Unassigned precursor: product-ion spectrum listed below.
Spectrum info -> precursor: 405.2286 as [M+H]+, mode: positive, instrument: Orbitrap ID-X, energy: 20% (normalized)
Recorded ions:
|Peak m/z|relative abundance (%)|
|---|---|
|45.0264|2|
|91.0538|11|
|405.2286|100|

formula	C24H28N4O2
smiles	CCN(CC)c1nc2cc(C(=O)NCC3CC3)ccc2c(=O)n1Cc1ccccc1
